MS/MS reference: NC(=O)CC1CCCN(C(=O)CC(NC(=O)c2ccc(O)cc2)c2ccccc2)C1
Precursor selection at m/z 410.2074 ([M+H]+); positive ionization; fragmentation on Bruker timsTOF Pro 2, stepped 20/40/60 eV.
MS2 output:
```
143.1184|100
121.0290|86
131.0497|63
126.0919|58
268.0974|44
273.1603|32
106.0656|29
103.0549|23
410.2082|22
226.0870|21
169.0977|13
93.0341|7
290.1871|6
124.0762|6
```
